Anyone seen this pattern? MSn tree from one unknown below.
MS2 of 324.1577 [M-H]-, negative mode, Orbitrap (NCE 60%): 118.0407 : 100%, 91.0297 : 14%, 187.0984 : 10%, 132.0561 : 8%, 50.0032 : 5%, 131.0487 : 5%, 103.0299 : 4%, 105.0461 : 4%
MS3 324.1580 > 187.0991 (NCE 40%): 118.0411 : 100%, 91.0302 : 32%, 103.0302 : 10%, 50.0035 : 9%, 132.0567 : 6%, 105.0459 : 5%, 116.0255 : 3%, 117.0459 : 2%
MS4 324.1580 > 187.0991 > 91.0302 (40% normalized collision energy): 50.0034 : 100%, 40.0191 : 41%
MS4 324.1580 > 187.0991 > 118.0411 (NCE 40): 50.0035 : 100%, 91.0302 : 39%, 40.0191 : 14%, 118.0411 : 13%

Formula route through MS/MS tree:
C16H18N7O- -(C6H7N3O)-> C10H11N4- -(C5H8N2)-> C5H3N2-
C16H18N7O- -(C6H7N3O)-> C10H11N4- -(C4H7N)-> C6H4N3-
FORMULA: C16H19N7O
SMILES: c1c(NC(=O)N2CCN(c3ccc(C#N)cn3)CC2)cnn1CC
NAME: 4-(5-cyanopyridin-2-yl)-N-(1-ethyl-1H-pyrazol-4-yl)piperazine-1-carboxamide
